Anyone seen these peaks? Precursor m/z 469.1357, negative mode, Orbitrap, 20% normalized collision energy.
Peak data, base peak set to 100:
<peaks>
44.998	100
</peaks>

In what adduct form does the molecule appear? [M+HCOO]-. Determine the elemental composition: C20H15F3N8. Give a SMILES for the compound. Cn1cc2cc(C(F)(F)c3nnc4ccc(-c5cnn(C6CC6)c5)nn34)c(F)cc2n1. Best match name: Bozitinib.
